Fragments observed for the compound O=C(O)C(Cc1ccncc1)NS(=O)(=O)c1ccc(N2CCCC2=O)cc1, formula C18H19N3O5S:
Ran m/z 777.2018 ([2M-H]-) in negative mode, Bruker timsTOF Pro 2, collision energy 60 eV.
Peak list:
{"peak_list": [[104.050, 6.5, "C7H6N-"], [148.040, 29.7, "C8H6NO2-"], [160.077, 8.7, "C10H10NO-"], [224.039, 100.0, "C10H10NO3S-"], [239.049, 30.7, "C10H11N2O3S-"]]}
Collision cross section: 269.6
